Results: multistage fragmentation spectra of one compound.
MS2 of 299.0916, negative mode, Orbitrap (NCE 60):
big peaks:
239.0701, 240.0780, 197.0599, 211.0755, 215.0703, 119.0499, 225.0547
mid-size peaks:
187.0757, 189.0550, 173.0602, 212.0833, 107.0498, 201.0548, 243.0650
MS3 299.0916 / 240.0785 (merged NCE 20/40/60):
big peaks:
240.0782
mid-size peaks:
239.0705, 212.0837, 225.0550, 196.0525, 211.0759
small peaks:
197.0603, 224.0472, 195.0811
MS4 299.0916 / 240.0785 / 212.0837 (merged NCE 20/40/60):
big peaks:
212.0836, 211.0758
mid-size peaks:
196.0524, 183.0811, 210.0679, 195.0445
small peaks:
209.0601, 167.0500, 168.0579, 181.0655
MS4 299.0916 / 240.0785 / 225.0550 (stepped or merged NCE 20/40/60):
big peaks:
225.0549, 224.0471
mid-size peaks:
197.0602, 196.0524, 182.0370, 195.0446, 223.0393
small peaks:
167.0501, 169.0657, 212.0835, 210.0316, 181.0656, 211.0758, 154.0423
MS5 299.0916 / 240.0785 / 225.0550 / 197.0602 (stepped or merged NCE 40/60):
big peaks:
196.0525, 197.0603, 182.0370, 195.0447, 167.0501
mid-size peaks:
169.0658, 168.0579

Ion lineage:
C17H15O5-, minus C2H3O2 gives C15H12O3-, minus CO gives C14H12O2-
C17H15O5-, minus C2H3O2 gives C15H12O3-, minus CH3 gives C14H9O3-, minus CO gives C13H9O2-
{"adduct": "[M-H]-", "formula": "C17H16O5", "smiles": "Cc1cc(O)c(C)c2c1Oc1c(C)c(O)cc(C)c1C(=O)O2"}
